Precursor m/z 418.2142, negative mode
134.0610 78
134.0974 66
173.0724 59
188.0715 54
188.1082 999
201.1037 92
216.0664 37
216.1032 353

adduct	[M-H]-
formula	C25H29N3O3
fragments	216.1032 C13H14NO2-, 201.1037 C12H13N2O-, 188.1082 C12H14NO-
smiles	CC(C)c1ccc(NC(=O)C2CC(=O)N(c3cccc(NC(=O)C4CCC4)c3)C2)cc1
name	1-(3-CYCLOBUTANEAMIDOPHENYL)-5-OXO-N-[4-(PROPAN-2-YL)PHENYL]PYRROLIDINE-3-CARBOXAMIDE
instrument	Orbitrap ID-X
collision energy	NCE 60%
